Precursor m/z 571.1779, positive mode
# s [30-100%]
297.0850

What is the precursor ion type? [2M+Na]+. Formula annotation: C14H14N2O4. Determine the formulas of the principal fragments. 297.0850 C14H14N2NaO4+. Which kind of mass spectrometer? Bruker timsTOF Pro 2. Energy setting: stepped 20/40/60 eV. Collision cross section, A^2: 217.1.
